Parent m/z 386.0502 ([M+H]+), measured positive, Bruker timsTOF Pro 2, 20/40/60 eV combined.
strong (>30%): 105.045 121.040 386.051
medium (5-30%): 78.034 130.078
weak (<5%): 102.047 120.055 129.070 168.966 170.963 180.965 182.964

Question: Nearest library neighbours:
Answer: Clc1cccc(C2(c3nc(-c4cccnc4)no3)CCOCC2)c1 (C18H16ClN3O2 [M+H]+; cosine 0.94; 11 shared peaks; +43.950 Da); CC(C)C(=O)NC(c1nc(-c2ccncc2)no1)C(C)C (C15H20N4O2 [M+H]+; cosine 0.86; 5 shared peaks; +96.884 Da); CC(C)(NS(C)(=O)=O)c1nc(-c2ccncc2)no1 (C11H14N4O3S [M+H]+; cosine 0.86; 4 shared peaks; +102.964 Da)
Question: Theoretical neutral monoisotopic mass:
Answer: 385.0426
Question: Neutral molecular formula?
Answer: C18H16BrN3O2
Question: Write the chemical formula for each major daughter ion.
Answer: 180.965 C8H6Br+, 130.078 C10H10+, 129.070 C10H9+, 121.040 C6H5N2O+, 105.045 C6H5N2+, 78.034 C5H4N+
Question: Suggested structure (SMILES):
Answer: Brc1ccc(C2(c3nc(-c4cccnc4)no3)CCOCC2)cc1
